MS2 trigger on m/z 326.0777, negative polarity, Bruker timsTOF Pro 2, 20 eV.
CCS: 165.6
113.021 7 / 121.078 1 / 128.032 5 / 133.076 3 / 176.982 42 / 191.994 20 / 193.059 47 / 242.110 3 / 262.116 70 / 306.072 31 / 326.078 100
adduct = [M-H]-
neutral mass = 327.0853
candidate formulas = C14H15F2N3O2S (-1.0 ppm), C13H23Cl2NO2S (+7.1 ppm), C12H23ClNO3PS (+7.6 ppm), C14H18FN3OS2 (-7.8 ppm), C8H18ClN7O3S (-9.4 ppm); 69 CHNOPSFCl formulas within 10 ppm
formula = C14H15F2N3O2S
fragments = 306.072 C14H13FN3O2S-, 191.994 C6H4F2NO2S-, 176.982 C6H3F2O2S-, 113.021 C6H3F2-
neutral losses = FH (hydrogen fluoride) to 306.072
name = 1-(3,5-difluorobenzenesulfonyl)-3-(1H-imidazol-2-yl)piperidine
smiles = O=S(=O)(c1cc(F)cc(F)c1)N1CCCC(c2ncc[nH]2)C1
